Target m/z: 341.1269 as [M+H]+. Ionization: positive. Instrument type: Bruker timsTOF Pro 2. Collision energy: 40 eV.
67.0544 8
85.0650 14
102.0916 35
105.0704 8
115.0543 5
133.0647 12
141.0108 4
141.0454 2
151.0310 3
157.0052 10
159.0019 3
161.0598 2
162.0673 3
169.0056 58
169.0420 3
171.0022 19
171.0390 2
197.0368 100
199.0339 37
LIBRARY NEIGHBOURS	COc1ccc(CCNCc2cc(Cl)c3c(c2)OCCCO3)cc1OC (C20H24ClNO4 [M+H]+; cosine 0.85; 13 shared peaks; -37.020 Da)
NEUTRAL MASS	340.1190
CANDIDATE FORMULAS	C9H20F4N4O3S (+1.2 ppm), C16H21ClN2O4 (+1.9 ppm), C12H22F2N4OS2 (-2.0 ppm), C12H14F2N8O2 (-3.4 ppm); 71 CHNOPSFCl formulas within 10 ppm
FORMULA	C16H21ClN2O4
FRAGMENTS	197.0368 C10H10ClO2+; 169.0056 C8H6ClO2+; 133.0647 C9H9O+; 102.0916 C5H12NO+; 85.0650 C5H9O+
SMILES	O=C(NCc1cc(Cl)c2c(c1)OCCCO2)NCC1CCOC1
NAME	1-[(9-chloro-3,4-dihydro-2H-1,5-benzodioxepin-7-yl)methyl]-3-[(oxolan-3-yl)methyl]urea
